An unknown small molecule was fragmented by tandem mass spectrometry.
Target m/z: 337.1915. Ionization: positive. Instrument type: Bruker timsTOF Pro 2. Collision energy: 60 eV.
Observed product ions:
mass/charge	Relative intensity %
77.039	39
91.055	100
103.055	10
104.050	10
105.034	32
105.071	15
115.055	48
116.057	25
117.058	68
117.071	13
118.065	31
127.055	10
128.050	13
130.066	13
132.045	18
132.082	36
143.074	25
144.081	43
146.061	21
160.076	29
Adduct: [M+H]+
Formula: C21H24N2O2
Smiles: O=C(NCC1CC1c1ccccc1)c1ccccc1N1CCOCC1
